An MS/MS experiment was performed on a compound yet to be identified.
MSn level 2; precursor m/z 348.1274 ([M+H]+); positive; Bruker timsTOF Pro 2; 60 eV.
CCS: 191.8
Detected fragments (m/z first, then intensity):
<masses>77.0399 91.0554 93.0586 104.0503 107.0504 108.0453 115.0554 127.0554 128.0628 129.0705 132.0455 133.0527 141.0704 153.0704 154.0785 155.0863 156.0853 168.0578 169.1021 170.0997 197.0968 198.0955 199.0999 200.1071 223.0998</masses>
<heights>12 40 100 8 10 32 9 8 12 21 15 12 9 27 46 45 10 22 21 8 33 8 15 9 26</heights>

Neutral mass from [M+H]+: 348.1274 - 1.0073 = 347.1201 Da.
Candidates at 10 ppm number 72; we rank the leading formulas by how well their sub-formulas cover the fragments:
C19H17N5S -1.0 ppm, 100%
C18H21NO4S +2.9 ppm, 100%
C16H18FN5OS -4.3 ppm, 100%
C11H16ClF2N9 +4.6 ppm, 99%
C19H17N5S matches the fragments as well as C18H21NO4S; still, the formula is C18H21NO4S (+2.9 ppm, RDBE 9).
Peak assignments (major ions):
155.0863 C12H11+, loss of C6H11NO4S
154.0785 C12H10+, loss of C6H12NO4S
108.0453 C6H6NO+, loss of C12H16O3S
93.0586 C6H7N+, loss of C12H15O4S
91.0554 C7H7+, loss of C11H15NO4S
With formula C18H21NO4S, the structure that explains the spectrum is CCCS(=O)(=O)CC(=O)Nc1ccc(Oc2ccc(C)cc2)cc1.
